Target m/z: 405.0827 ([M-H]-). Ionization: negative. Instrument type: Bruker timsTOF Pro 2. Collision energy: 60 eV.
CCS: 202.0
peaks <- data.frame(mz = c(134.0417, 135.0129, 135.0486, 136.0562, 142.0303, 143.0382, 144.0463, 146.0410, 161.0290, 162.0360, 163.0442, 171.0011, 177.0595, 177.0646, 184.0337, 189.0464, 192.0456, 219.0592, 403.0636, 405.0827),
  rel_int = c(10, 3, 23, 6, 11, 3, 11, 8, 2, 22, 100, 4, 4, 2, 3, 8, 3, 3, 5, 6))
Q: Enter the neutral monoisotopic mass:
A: 406.0896
Q: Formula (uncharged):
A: C20H17ClF2N2O3
Q: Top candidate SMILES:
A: O=C1CCc2cc(C(=O)N3CCOC(c4ccc(F)c(Cl)c4)C3)c(F)cc2N1
Q: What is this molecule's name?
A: 6-[2-(3-chloro-4-fluorophenyl)morpholine-4-carbonyl]-7-fluoro-1,2,3,4-tetrahydroquinolin-2-one
